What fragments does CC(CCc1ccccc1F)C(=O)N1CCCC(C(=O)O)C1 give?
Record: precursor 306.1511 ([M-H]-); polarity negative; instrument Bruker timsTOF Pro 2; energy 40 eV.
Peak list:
# strong (over 30%)
72.0462 [C3H6NO-] 140.1085 [C8H14NO-]
# medium (5 to 30%)
128.0718 [C6H10NO2-]
# weak (up to 5%)
132.0450 [C8H6NO-] 174.0923 [C11H12NO-] 200.1094
CCS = 173.3
